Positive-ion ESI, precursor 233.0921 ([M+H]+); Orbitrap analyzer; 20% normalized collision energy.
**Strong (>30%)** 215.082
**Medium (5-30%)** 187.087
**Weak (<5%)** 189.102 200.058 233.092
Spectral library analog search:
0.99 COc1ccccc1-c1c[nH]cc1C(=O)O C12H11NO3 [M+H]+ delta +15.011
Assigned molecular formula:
C12H12N2O3
Major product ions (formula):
215.082 C12H11N2O2+; 200.058 C11H8N2O2+; 187.087 C11H11N2O+
Proposed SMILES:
c1ccc(OC)c(-c2nn(C)cc2C(=O)O)c1
